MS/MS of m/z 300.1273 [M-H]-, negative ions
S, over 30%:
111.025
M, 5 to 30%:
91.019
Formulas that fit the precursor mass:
C15H16FN5O (+2.3 ppm), C10H25ClN3O3P (+7.9 ppm), C12H26ClFNO2P (-9.3 ppm), C9H21ClFN5O3 (+9.6 ppm); 30 CHNOPSFCl formulas within 10 ppm
Give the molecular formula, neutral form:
C15H16FN5O
Elucidated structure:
Cc1cc(NCC(C)Oc2cccc(F)c2)n2ncnc2n1
Instrument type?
Bruker timsTOF Pro 2
CE:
60 eV
Collision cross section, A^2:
176.3
